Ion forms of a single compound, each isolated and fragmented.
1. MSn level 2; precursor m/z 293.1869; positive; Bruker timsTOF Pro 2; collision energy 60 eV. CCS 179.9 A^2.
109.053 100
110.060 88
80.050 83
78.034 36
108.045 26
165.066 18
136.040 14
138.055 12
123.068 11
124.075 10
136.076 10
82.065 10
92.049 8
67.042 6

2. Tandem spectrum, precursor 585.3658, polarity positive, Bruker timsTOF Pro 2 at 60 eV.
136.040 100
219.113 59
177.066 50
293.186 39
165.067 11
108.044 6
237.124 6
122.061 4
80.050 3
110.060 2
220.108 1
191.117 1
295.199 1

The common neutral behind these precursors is 292.1796 from 293.1869 as [M+H]+, 292.1793 from 585.3658 as [2M+H]+.
Determine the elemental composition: C16H24N2O3. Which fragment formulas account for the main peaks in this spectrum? from the [M+H]+ precursor, 110.060 C6H8NO+, 109.053 C6H7NO+, 108.045 C6H6NO+, 80.050 C5H6N+, 78.034 C5H4N+. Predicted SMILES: O(CC(C)C)C1CCN(C(=O)c2ccn(C)c(=O)c2)CC1.
